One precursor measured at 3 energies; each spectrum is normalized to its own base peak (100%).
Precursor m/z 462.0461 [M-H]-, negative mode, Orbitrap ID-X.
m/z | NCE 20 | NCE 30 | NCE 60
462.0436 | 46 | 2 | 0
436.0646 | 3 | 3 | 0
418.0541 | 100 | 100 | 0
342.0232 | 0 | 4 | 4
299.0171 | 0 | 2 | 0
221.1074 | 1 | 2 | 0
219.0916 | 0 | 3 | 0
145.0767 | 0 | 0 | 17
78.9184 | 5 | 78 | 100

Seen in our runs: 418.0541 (C22H17BrN3O-) tops the low-energy scan, 78.9184 (Br-) tops the high-energy scan.
Fragments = 418.0541 C22H17BrN3O-, 145.0767 C9H9N2-, 78.9184 Br-
Formula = C23H18BrN3O3
Smiles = Cc1cc(C=C(C#N)C(=O)Nc2cccc(Br)c2)c(C)n1-c1ccc(C(=O)O)cc1
